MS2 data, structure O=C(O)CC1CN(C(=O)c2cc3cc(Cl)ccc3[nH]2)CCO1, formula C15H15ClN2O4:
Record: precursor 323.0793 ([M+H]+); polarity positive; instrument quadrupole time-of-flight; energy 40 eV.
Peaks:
86.0605 46
88.0397 23
123.0001 97
128.0711 58
146.0819 43
150.0109 224
178.0058 999
